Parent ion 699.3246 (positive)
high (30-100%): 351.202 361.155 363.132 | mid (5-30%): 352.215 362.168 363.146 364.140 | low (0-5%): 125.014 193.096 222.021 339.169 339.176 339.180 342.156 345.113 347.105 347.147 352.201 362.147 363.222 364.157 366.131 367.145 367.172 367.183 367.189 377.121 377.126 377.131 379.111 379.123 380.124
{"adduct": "[2M+Na]+", "formula": "C17H26N2O3S", "rdbe": "6", "groups": "amide; sulfonamide; benzene ring; piperidine", "smiles": "CCc1ccc(CC(=O)N2CCCC(CNS(C)(=O)=O)C2)cc1", "instrument": "Bruker timsTOF Pro 2", "collision_energy": "20/40/60 eV combined", "ccs": "256.1"}
